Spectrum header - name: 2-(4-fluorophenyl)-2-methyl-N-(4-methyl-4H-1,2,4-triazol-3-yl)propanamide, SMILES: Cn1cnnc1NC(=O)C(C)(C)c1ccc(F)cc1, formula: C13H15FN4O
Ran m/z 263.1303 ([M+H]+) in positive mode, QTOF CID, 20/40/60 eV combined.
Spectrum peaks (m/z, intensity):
83.029 6
97.045 3 C6H6F+
99.067 28 C3H7N4+
109.045 100 C7H6F+
137.077 93 C9H10F+
139.098 2 C6H11N4+
263.131 39 C13H16FN4O+
CCS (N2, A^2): 157.4
